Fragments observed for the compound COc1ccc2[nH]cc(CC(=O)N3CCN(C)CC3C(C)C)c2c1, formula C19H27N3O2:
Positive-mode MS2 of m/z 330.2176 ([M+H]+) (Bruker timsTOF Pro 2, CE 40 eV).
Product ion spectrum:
       mass/charge  RelativeIntensity         Annotation
            87.092                  3           C4H11N2+
           100.112                  7            C6H14N+
           117.058                  4             C8H7N+
           143.155                 35           C8H19N2+
           145.053                 11            C9H7NO+
           160.076                100          C10H10NO+
CCS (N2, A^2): 177.6
